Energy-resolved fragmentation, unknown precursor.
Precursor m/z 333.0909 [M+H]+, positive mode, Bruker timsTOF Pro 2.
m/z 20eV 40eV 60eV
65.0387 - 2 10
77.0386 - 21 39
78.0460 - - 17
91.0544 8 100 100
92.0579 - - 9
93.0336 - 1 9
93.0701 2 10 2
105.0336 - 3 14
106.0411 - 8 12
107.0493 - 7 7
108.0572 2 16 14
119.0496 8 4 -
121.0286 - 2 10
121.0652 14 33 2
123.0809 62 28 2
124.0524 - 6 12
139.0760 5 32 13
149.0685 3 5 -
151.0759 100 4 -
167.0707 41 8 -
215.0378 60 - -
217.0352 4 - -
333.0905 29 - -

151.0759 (C9H11O2+) dominates at low energy and 91.0544 (C7H7+) at high energy.
Q: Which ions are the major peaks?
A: 215.0378 C9H11O4S+, 151.0759 C9H11O2+, 139.0760 C8H11O2+, 123.0809 C8H11O+, 121.0652 C8H9O+, 108.0572 C7H8O+, 106.0411 C7H6O+, 105.0336 C7H5O+
Q: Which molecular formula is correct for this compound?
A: C16H16N2O4S
Q: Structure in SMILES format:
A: COc1cc(S(=O)(=O)n2cnc3ccccc32)c(OC)cc1C
